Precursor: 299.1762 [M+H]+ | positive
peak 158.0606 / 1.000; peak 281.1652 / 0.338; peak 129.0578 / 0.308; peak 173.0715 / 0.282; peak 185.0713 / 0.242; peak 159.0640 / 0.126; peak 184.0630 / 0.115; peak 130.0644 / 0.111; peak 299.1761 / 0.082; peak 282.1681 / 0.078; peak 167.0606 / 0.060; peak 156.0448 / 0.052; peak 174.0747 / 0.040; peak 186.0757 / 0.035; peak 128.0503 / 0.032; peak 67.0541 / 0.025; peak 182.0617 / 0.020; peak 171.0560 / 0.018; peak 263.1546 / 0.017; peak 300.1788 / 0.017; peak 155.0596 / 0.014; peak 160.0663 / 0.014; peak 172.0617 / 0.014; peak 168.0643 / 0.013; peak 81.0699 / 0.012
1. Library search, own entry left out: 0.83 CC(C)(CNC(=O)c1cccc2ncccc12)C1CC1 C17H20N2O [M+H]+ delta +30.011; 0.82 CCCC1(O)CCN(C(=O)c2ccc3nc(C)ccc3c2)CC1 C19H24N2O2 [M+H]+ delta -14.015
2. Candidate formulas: C18H22N2O2 (+2.7 ppm), C12H24F2N2O4 (-5.0 ppm), C13H28FO4P (-6.7 ppm), C13H22F4N2O (+7.0 ppm); 23 CHNOPSFCl formulas within 10 ppm
3. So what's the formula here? C18H22N2O2
4. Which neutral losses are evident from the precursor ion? H2O (water) to 281.1652
5. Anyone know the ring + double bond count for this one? 9
6. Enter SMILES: O=C(NCC1(O)CCCCCC1)c1cccc2ncccc12
7. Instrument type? Bruker timsTOF Pro 2
8. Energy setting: 40 eV
9. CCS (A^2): 179.0
